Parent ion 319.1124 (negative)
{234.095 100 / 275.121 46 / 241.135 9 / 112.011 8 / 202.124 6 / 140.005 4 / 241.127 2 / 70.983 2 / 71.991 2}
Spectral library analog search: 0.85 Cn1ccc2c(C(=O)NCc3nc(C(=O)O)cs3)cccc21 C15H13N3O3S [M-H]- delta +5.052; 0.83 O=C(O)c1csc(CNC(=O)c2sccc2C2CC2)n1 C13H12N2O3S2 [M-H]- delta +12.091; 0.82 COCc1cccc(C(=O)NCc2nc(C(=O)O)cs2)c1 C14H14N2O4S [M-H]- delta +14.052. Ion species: [M-H]-. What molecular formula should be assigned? C16H20N2O3S. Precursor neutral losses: CO2 (carbon dioxide) to 275.121. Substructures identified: carboxylic acid, amide, thiazole. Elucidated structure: O=C(O)c1csc(CNC(=O)C23CC4CC(CC(C4)C2)C3)n1. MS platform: Bruker timsTOF Pro 2. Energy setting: 40 eV. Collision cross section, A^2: 186.6.
